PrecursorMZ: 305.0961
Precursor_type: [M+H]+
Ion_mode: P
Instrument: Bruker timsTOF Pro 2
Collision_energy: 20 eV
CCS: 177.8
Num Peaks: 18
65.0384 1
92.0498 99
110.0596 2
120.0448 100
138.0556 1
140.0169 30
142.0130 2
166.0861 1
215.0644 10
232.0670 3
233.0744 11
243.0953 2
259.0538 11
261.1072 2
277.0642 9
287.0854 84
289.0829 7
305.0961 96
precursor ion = C15H17N2O3S+
neutral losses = H2O (water) to 287.0854; C2H6O (ethanol) to 259.0538
formula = C15H16N2O3S
smiles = CCOC(=O)c1sc(NC(=O)c2cccc(C)n2)cc1C
